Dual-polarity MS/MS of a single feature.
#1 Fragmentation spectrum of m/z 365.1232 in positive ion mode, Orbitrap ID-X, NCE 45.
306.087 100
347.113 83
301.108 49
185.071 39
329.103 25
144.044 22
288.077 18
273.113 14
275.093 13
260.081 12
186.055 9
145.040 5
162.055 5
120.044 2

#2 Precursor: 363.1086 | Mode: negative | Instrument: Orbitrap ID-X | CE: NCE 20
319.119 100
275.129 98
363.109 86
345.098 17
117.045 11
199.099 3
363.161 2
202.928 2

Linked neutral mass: 364.1159 from 365.1232 as [M+H]+; 364.1159 from 363.1086 as [M-H]-
formula: C19H16N4O4
fragments: from the [M+H]+ precursor, 347.113 C19H15N4O3+; 329.103 C19H13N4O2+; 301.108 C18H13N4O+; 288.077 C17H10N3O2+; 273.113 C17H13N4+
smiles: Cc1cc(Nc2ccccc2C(=O)O)nc(Nc2cccc(C(=O)O)c2)n1
